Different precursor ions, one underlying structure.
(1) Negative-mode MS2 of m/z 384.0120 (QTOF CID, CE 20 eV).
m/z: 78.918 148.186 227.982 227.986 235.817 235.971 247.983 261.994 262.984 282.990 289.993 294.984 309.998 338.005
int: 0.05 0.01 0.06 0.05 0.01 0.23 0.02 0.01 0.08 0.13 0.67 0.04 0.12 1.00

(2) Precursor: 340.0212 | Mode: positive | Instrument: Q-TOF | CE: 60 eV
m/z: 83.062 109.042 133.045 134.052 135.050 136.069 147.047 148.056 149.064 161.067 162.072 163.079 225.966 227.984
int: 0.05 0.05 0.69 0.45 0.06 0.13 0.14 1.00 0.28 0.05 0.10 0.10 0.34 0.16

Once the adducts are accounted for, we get 339.0138 from 384.0120 as [M+HCOO]-; 339.0139 from 340.0212 as [M+H]+.
FORMULA: C12H11BrFN5O
FRAGMENTS: from the [M+HCOO]- precursor, 338.005 C12H10BrFN5O-, 235.971 C10H7BrNO-, 227.982 C9H8BrFN-, 78.918 Br-
SMILES: C1CN(C(=O)Cn2cnnn2)Cc2c(F)cc(Br)cc21
